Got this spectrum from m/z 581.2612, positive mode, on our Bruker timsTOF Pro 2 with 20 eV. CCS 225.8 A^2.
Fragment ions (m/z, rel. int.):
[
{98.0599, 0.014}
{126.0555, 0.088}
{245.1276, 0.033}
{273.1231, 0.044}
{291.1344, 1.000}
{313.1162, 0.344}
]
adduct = [2M+H]+
formula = C15H18N2O4
fragments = 291.1344 C15H19N2O4+; 273.1231 C15H17N2O3+; 245.1276 C14H17N2O2+; 126.0555 C6H8NO2+
smiles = O=C(CN1CCCC1=O)NC(Cc1ccccc1)C(=O)O
